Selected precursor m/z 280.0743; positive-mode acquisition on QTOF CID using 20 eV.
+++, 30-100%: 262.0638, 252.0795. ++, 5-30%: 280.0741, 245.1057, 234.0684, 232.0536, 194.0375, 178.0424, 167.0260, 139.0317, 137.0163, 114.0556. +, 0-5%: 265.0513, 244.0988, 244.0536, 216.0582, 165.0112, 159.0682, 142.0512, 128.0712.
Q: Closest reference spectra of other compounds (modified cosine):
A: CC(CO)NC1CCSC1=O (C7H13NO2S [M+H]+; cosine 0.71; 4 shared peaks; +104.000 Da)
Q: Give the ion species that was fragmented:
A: [M+H]+
Q: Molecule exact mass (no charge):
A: 279.0662
Q: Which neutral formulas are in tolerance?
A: C12H13N3O3S (-2.6 ppm), C14H14ClNO3 (+2.9 ppm), C12H16ClF2NS (+3.7 ppm), C8H16ClF2NO5 (-5.3 ppm), C7H8F3N7O2 (-7.6 ppm); 39 CHNOPSFCl formulas within 10 ppm
Q: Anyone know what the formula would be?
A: C14H14ClNO3
Q: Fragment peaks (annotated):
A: 262.0638 C14H13ClNO2+; 252.0795 C13H15ClNO2+; 194.0375 C10H9ClNO+
Q: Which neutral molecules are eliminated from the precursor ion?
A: H2O (water) to 262.0638, CO (carbon monoxide) to 252.0795
Q: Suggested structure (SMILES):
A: O=C(O)C1CCN(C(=O)C2Cc3ccc(Cl)cc32)C1
